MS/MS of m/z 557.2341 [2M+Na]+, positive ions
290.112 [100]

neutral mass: 267.1219
formula: C12H17N3O4
instrument: Bruker timsTOF Pro 2
collision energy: 20/40/60 eV combined
ccs: 228.1
